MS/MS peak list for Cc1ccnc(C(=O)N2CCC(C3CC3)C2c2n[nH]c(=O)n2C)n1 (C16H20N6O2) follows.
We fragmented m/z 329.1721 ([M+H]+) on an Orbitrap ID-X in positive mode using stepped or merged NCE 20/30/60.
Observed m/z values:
strong [above 30% of base peak] at m/z 111.0552, 192.1131, 329.1723.
medium [5-30%] at m/z 68.0494, 79.0541, 91.0541, 93.0697, 95.0491, 95.0602, 112.0504, 138.0661, 139.0501, 150.0661, 164.0818, 180.1132, 230.1290.
